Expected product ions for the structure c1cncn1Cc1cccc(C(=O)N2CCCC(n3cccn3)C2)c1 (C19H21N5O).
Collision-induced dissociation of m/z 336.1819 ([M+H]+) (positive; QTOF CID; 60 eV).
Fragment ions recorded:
185.0712 32%
158.0604 2%
157.0761 58%
156.0685 34%
155.0607 4%
142.0541 5%
140.0498 5%
130.0654 85%
128.0567 7%
119.0495 19%
117.0576 21%
116.0501 5%
103.0546 42%
91.0547 71%
89.0390 100%
81.0452 2%
78.0346 3%
77.0390 8%
65.0391 3%
